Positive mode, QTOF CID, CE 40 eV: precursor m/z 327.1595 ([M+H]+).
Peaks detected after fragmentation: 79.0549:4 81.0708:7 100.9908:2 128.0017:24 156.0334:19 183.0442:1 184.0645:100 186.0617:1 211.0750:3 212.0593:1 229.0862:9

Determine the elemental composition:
C15H23ClN4O2
What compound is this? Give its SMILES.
CCN(CC)c1ncc(Cl)c(C(=O)NC2CCC(O)CC2)n1
